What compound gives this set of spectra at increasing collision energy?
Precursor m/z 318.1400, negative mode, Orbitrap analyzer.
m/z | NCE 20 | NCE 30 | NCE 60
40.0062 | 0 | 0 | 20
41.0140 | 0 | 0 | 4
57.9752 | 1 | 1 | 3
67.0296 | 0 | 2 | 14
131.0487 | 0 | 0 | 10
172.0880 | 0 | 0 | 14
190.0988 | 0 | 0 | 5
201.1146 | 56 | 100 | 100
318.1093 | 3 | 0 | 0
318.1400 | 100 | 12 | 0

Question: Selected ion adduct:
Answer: [M-H]-
Question: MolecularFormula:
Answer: C15H21N5OS
Question: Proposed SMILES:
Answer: n1ccc(CNc2nc(C(C)OC)ns2)cc1N1CCCC1
